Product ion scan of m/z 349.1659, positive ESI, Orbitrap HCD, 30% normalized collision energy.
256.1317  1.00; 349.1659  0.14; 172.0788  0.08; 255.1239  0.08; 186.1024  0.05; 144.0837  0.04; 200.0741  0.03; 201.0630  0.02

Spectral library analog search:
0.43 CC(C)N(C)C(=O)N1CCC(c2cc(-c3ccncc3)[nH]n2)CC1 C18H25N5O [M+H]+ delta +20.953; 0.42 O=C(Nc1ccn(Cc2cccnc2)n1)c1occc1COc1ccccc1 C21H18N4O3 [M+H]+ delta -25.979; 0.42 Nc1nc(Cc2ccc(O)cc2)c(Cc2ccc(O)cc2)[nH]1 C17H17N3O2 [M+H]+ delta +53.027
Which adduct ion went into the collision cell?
[M+H]+
Top-ranked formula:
C20H20N4O2
Which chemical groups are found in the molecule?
benzene ring; imidazole
Connectivity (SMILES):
CCCn1cnc2ccc(-c3noc(C(C)Oc4ccccc4)n3)cc21
Which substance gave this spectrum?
6-[5-(1-PHENOXYETHYL)-1,2,4-OXADIAZOL-3-YL]-1-PROPYL-1H-1,3-BENZODIAZOLE
